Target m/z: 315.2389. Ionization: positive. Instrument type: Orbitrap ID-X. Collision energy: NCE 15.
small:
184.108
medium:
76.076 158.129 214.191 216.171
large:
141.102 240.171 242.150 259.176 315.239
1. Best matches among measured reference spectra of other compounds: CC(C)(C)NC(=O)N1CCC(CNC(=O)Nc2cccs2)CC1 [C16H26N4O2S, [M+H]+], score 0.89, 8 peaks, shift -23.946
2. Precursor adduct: [M+H]+
3. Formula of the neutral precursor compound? C15H30N4O3
4. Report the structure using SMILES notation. COCCNC(=O)NCC1CCN(C(=O)NC(C)(C)C)CC1
